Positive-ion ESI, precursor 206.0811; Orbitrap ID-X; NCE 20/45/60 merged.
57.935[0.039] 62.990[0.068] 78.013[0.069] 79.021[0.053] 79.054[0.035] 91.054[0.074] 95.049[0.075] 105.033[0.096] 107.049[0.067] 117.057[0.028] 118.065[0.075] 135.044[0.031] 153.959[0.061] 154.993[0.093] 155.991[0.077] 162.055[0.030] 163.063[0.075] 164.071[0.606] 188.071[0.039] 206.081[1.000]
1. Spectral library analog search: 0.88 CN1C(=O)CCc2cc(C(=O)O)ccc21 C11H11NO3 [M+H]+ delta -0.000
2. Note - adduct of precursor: [M+H]+
3. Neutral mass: 205.0739
4. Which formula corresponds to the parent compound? C11H11NO3
5. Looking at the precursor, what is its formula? C11H12NO3+
6. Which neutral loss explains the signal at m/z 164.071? C2H2O
7. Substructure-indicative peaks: 105.033 = benzoyl; 91.054 = benzyl/tropylium
8. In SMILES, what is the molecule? CN1C(=O)CCc2ccc(C(=O)O)cc21
